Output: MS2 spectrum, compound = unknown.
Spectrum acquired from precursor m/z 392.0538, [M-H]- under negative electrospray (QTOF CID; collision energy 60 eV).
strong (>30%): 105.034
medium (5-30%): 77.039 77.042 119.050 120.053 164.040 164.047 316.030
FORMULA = C14H14F3N3O5S
SMILES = COc1ccc(CC(=O)O)cc1S(=O)(=O)Nc1cn(C)nc1C(F)(F)F
